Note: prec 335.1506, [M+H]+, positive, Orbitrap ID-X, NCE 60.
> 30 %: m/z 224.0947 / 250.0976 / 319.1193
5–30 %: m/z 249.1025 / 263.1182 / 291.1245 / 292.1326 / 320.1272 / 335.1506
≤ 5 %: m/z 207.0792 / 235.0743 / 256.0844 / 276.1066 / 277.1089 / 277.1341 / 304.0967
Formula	C19H18N4O2
Groups	lactam, methoxy, benzene ring, imidazole
Smiles	c1cc(OC)ccc1-c1nc2ccc(C3=NNC(=O)CC3C)cc2[nH]1
Name	pimobendan
